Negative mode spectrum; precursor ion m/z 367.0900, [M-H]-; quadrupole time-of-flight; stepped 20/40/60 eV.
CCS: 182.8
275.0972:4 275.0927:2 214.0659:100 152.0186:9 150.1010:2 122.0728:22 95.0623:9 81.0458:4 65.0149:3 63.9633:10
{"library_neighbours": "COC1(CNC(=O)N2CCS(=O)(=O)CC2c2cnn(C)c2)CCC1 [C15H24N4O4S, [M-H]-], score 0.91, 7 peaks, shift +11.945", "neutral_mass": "368.0977", "candidate_formulas": "C15H20N4O3S2 (-1.1 ppm), C13H20ClF2N4O2P (-2.1 ppm), C8H23ClFN6O3PS (+2.8 ppm), C18H19F2O4P (-4.4 ppm), C12H25Cl2F2N2O2P (-7.1 ppm); 140 CHNOPSFCl formulas within 10 ppm", "formula": "C15H20N4O3S2", "fragments": "275.0972 C13H15N4OS-; 214.0659 C8H12N3O2S-; 152.0186 C7H6NOS-; 122.0728 C6H8N3-; 95.0623 C5H7N2-; 81.0458 C4H5N2-; 63.9633 O2S-", "smiles": "Cn1cc(C2CS(=O)(=O)CCN2C(=O)NCCc2ccsc2)cn1"}
